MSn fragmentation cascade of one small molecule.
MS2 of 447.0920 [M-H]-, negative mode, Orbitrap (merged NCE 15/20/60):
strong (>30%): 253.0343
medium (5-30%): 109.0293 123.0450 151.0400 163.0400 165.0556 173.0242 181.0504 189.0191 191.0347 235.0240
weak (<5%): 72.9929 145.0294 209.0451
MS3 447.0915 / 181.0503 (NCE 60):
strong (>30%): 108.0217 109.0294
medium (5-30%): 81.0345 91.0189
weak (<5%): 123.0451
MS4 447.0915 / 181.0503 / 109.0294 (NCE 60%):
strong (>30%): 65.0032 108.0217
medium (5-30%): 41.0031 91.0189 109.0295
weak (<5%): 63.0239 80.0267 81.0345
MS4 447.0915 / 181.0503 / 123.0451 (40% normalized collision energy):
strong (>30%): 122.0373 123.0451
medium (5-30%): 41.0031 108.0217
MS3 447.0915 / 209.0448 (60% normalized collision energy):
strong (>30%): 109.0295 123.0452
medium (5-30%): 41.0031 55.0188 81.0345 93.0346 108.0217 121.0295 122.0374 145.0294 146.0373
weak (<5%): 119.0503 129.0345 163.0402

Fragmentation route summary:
C21H19O11-, minus C12H10O7 gives C9H9O4-, minus C3H4O2 gives C6H5O2-
C21H19O11-, minus C12H10O7 gives C9H9O4-, minus C2H2O2 gives C7H7O2-
C21H19O11-, minus C11H10O6 gives C10H9O5-
What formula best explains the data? C21H20O11
Which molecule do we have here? Cimicifugic acid B
Output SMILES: COc1ccc(C=CC(=O)OC(C(=O)O)C(O)(Cc2ccc(O)c(O)c2)C(=O)O)cc1O
The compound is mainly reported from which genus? Actaea
